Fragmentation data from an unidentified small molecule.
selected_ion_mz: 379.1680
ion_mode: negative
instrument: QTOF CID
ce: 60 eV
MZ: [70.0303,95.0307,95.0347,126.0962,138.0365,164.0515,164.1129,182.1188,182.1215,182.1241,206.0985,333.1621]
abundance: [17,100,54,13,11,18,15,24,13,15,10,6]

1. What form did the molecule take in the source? [M+HCOO]-
2. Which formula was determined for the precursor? C19H24FN2O5-
3. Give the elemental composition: C18H23FN2O3
4. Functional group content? amide; benzene ring; piperidine; aryl fluoride
5. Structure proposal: CC1(NC(=O)C2CCCN(C(=O)c3ccc(F)cc3)C2)CCOC1
6. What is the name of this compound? 1-(4-fluorobenzoyl)-N-(3-methyloxolan-3-yl)piperidine-3-carboxamide
